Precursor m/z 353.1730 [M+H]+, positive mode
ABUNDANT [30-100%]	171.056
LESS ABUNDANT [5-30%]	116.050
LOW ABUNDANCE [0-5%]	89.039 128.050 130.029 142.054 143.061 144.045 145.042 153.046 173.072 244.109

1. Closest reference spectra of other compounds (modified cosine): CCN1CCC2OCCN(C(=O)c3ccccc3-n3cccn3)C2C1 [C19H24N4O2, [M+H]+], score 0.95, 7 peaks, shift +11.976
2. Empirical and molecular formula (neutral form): C18H20N6O2
3. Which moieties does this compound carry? amide; methoxy; benzene ring; pyrrolidine; pyrazole
4. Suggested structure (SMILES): COC1CN(C(=O)c2ccnn2-c2ccccc2)CC1c1cn(C)nn1
5. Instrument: Bruker timsTOF Pro 2
6. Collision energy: 40 eV
7. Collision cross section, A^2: 179.1
